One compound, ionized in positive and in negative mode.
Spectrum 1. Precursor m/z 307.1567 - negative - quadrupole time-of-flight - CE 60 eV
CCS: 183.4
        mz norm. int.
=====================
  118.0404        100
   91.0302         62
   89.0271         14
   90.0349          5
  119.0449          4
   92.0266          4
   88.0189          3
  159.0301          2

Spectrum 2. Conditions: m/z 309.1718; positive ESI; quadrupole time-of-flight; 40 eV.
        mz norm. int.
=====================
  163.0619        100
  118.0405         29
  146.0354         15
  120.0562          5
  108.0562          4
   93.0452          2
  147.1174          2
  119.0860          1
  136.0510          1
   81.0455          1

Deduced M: 308.1640 from 307.1567 as [M-H]-; 308.1645 from 309.1718 as [M+H]+.
Question: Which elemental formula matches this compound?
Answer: C18H20N4O
Question: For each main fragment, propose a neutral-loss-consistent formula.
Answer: from the [M+H]+ precursor, 163.0619 C7H7N4O+, 146.0354 C7H4N3O+, 120.0562 C6H6N3+, 118.0405 C6H4N3+
Question: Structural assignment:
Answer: CCc1ccc(C(C)(C)NC(=O)c2ccc3nncn3c2)cc1
Question: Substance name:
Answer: N-[2-(4-ethylphenyl)propan-2-yl]-[1,2,4]triazolo[4,3-a]pyridine-6-carboxamide
